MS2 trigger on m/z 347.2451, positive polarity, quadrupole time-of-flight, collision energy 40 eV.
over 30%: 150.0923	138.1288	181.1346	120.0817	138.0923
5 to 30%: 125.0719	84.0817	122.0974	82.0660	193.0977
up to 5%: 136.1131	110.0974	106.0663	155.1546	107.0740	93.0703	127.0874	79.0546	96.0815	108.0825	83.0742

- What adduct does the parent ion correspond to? [M+H]+
- Give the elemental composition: C19H30N4O2
- Structure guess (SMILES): C=C(C)CN1CCC(NC(=O)NCc2c(C)cc(C)nc2OC)CC1
